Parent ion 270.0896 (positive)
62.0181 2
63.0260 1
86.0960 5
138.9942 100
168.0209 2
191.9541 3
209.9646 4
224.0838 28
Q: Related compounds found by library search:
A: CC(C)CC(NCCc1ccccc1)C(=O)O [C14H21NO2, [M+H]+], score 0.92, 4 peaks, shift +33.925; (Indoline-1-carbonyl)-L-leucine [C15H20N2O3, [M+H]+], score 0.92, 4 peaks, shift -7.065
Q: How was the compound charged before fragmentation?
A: [M+H]+
Q: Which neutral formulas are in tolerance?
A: C12H8FN7 (-0.7 ppm), C6H16ClN7OS (-0.9 ppm), C13H16ClNO3 (+1.7 ppm), C12H16NO4P (+2.3 ppm), C8H17Cl2N5O (+4.9 ppm); 14 CHNOPSFCl formulas within 5 ppm
Q: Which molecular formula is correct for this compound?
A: C13H16ClNO3
Q: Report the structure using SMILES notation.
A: CC(C)CC(NC(=O)c1ccccc1Cl)C(=O)O
Q: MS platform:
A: Orbitrap ID-X
Q: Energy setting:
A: NCE 20
